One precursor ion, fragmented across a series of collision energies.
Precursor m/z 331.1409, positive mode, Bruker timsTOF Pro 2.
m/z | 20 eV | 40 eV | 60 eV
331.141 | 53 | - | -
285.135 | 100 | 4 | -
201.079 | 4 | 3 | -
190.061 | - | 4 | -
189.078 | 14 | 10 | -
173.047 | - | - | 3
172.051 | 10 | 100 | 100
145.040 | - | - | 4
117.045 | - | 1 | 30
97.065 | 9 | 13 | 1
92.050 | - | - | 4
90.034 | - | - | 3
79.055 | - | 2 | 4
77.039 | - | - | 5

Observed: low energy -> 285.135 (C15H17N4O2+) base peak; high energy -> 172.051 (C9H6N3O+) base peak.
1. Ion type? [M+H]+
2. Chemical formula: C16H18N4O4
3. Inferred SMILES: O=C(NC(C(=O)O)C1CCCOC1)c1ncn(-c2ccccc2)n1
